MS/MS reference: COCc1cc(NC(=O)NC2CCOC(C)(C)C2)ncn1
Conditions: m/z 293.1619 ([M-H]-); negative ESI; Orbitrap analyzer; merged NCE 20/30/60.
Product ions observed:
{"masses": [107.0484, 108.0562, 138.0666, 293.1617],
 "heights": [9, 26, 100, 7]}
